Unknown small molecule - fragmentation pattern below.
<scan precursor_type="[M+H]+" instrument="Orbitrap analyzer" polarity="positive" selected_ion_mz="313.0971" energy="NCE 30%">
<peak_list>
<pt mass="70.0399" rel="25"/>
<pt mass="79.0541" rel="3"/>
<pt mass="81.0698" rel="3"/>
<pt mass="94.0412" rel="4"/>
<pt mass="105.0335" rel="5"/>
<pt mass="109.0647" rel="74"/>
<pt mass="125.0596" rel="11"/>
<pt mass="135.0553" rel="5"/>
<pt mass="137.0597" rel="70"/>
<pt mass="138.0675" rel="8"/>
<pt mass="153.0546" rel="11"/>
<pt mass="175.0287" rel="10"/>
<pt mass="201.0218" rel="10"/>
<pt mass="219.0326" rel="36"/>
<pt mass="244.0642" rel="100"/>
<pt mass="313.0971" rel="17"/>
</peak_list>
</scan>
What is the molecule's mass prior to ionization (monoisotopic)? 312.0892
Annotated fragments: 244.0642 C10H14NO4S+, 137.0597 C8H9O2+, 109.0647 C7H9O+
Ion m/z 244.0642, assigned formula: C10H14NO4S+
From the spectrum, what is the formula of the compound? C12H16N4O4S
Which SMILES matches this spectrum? COc1ccc(S(=O)(=O)NCCn2cncn2)cc1OC
